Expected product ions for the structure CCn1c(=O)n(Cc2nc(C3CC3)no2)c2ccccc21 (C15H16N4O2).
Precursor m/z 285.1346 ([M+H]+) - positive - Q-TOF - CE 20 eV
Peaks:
# +++ (30-100%)
175.0871
# ++ (5-30%)
163.0874, 190.0983, 285.1350
# + (0-5%)
123.0557, 203.0821, 228.1143
